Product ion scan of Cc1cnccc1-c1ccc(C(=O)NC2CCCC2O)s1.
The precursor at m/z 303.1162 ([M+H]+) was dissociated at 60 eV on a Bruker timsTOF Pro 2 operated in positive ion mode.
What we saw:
(219.0600 293) C11H11N2OS+
(202.0693 47)
(201.0493 81) C11H9N2S+
(189.0614 66)
(176.0536 999) C10H10NS+
(175.0453 177) C10H9NS+
(174.0381 315) C10H8NS+
(173.0301 42) C10H7NS+
(161.0296 71) C9H7NS+
(160.0223 87) C9H6NS+
(143.0735 177)
(142.0659 102)
(134.0190 139)
(130.0656 445)
(118.0656 657)
(117.0579 173)
(116.0543 70)
(115.0547 65)
(92.0509 58) C6H6N+
(91.0546 119)
CCS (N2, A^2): 182.7
